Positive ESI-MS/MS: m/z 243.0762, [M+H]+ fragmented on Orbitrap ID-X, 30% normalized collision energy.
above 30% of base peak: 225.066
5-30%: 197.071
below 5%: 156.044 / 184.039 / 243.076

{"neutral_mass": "242.0691", "formula": "C13H10N2O3", "fragments": "225.066 C13H9N2O2+; 197.071 C12H9N2O+", "smiles": "Cn1cc(C(=O)O)c(-c2coc3ccccc23)n1"}
